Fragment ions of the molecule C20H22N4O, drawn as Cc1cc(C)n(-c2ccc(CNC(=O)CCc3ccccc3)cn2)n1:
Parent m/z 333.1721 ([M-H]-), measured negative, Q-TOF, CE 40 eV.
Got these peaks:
high, over 30%: [172.087 / 95.062]
mid, 5 to 30%: [186.104]
low, up to 5%: [103.055 / 333.170 / 159.093 / 227.093]
